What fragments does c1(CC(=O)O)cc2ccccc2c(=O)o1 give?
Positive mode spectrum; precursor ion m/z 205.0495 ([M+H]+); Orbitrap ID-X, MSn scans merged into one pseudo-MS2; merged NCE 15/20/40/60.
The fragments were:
51.023, 16; 53.039, 2; 77.038, 26 C6H5+; 95.049, 28; 102.046, 3 C8H6+;
103.054, 79 C8H7+; 131.049, 100 C9H7O+; 159.044, 45 C10H7O2+; 205.050, 4 C11H9O4+
